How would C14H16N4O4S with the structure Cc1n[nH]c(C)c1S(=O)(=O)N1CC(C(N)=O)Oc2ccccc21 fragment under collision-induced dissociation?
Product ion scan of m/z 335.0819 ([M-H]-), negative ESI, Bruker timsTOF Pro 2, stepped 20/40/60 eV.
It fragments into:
strong (>30%): 158.016 [C5H6N2O2S-] 335.082 [C14H15N4O4S-] 94.054 [C5H6N2-]
medium (5-30%): 110.048
weak (<5%): 160.012
CCS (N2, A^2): 165.6
